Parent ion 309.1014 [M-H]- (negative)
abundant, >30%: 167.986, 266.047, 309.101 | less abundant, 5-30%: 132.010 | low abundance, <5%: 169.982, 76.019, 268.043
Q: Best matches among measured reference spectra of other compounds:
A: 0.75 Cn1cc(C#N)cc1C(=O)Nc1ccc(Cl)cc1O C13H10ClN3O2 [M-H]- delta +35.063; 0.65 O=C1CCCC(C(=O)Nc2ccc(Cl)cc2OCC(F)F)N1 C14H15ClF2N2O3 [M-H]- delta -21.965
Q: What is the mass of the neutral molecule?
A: 310.1084
Q: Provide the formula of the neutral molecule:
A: C15H19ClN2O3
Q: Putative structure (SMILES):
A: CC(C)Oc1ccc(NC(=O)C2CCCC(=O)N2)c(Cl)c1
Q: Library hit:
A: (2R)-N-[2-chloro-4-(propan-2-yloxy)phenyl]-6-oxopiperidine-2-carboxamide
Q: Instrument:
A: Bruker timsTOF Pro 2
Q: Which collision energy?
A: 20/40/60 eV combined
Q: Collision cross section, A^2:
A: 179.6
